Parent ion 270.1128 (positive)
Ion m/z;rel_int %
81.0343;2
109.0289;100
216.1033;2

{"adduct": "[M+H-CH3OH]+", "formula": "C17H19NO4", "fragments": "109.0289 C6H5O2+", "smiles": "COC(=O)CCN(C(=O)c1ccoc1C)c1ccccc1C", "instrument": "Bruker timsTOF Pro 2", "collision_energy": "40 eV", "ccs": "155.4"}
